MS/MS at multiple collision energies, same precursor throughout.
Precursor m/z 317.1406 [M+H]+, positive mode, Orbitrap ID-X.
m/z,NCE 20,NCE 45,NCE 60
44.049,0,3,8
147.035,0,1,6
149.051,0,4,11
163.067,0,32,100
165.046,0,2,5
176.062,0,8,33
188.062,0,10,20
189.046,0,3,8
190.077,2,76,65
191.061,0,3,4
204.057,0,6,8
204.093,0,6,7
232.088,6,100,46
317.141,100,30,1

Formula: C16H17FN4O2
Smiles: O=C(NC1CC1)C1CN(c2ncnc3ccc(F)cc23)CCO1
Name: N-cyclopropyl-4-(6-fluoroquinazolin-4-yl)morpholine-2-carboxamide
